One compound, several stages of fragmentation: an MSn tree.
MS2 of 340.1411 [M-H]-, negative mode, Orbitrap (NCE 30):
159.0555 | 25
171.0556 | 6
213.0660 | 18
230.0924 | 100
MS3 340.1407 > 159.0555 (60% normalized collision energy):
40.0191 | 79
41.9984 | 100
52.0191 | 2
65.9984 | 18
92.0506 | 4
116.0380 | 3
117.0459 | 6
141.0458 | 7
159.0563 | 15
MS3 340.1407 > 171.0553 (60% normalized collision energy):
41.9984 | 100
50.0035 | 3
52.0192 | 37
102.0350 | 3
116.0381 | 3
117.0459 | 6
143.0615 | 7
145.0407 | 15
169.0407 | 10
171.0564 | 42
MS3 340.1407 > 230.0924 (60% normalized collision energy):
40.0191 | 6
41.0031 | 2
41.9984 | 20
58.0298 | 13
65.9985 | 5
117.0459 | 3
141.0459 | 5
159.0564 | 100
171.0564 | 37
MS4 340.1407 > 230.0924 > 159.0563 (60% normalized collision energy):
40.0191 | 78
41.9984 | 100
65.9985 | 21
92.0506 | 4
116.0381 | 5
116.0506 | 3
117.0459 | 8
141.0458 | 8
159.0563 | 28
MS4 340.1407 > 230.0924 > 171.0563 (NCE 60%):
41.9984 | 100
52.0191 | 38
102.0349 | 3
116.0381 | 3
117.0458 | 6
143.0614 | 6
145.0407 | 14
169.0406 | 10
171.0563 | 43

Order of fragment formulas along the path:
C17H18N5O3- -(C8H11N3O2)-> C9H7N2O-
C17H18N5O3- -(C7H11N3O2)-> C10H7N2O-
C17H18N5O3- -(C5H6N2O)-> C12H12N3O2- -(C3H5NO)-> C9H7N2O-
C17H18N5O3- -(C5H6N2O)-> C12H12N3O2- -(C2H5NO)-> C10H7N2O-
Formula	C17H19N5O3
Smiles	Cc1noc(CCNC(=O)CCCc2nc(=O)c3ccccc3[nH]2)n1
